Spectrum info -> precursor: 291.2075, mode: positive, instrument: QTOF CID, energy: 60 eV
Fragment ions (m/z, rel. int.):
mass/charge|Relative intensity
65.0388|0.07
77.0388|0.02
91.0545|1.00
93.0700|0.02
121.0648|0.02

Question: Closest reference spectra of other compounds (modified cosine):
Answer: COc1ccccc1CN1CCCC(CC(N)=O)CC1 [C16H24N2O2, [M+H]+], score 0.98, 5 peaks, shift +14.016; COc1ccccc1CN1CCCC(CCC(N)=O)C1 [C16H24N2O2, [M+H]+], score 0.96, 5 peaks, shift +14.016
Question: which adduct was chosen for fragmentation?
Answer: [M+H]+
Question: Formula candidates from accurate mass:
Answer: C10H26N8S (+0.4 ppm), C14H27FN2O3 (-1.2 ppm), C17H26N2O2 (+2.7 ppm), C15H31O3P (-3.0 ppm), C14H30N2O2S (-8.9 ppm); 9 CHNOPSFCl formulas within 10 ppm
Question: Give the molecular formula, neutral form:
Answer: C17H26N2O2
Question: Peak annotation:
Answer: 91.0545 C7H7+, 65.0388 C5H5+
Question: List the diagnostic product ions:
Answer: 91.0545 = benzyl/tropylium
Question: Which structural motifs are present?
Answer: lactam; methoxy; tertiary amine; benzene ring
Question: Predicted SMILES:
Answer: C1(N(C)Cc2ccccc2OC)CCN(C(C)(C)C)C1=O
